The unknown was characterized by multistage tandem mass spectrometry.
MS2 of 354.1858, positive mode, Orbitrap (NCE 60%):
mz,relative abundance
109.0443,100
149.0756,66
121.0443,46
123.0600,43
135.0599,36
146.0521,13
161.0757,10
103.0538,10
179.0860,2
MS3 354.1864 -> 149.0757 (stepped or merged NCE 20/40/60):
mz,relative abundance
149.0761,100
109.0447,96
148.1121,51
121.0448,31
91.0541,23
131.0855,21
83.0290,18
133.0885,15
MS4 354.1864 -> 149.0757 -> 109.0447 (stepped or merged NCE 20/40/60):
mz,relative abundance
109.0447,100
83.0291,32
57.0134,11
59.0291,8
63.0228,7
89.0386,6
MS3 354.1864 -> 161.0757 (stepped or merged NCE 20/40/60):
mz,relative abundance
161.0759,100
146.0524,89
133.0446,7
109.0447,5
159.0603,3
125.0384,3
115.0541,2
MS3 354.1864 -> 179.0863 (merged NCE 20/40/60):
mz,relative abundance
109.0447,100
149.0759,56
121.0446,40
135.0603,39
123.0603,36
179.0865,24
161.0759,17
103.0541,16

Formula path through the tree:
C22H25FNO2+ -(C12H15NO2)-> C10H10F+ -(C3H4)-> C7H6F+
C22H25FNO2+ -(C11H15NO2)-> C11H10F+
C22H25FNO2+ -(C11H13NO)-> C11H12FO+
{"adduct": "[M+H-H2O]+", "formula": "C22H26FNO3", "smiles": "Cc1cc(C)cc(C(O)CNC(=O)C2(c3ccc(F)cc3)CCOCC2)c1"}
